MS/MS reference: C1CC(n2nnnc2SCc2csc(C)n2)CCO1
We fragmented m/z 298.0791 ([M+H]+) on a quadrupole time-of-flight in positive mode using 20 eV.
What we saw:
| m/z | rel_int | ion |
| :--- | :--- | :--- |
| 102.968 | 7 |  |
| 112.022 | 27 | C5H6NS+ |
| 143.994 | 100 | C5H6NS2+ |
| 157.002 | 3 |  |
| 298.080 | 15 | C11H16N5OS2+ |
